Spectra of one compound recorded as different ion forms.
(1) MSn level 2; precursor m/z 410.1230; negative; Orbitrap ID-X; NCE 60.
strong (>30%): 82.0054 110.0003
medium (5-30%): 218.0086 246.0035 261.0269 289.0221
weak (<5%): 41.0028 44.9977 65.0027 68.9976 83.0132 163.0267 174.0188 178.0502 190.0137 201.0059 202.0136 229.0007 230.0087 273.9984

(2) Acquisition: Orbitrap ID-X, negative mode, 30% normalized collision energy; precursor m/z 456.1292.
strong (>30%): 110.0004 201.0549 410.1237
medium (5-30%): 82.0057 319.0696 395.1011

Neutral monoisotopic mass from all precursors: 411.1303 from 410.1230 as [M-H]-, 411.1310 from 456.1292 as [M+HCOO]-.
Candidate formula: C22H21NO7
Fragment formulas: from the [M+HCOO]- precursor, 410.1237 C22H20NO7-, 319.0696 C15H13NO7-, 201.0549 C12H9O3-, 110.0004 C5H2O3-, 82.0057 C4H2O2-
Report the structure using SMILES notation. COc1cc(NC(=O)c2cc(=O)c(OCc3ccccc3)co2)cc(OC)c1OC
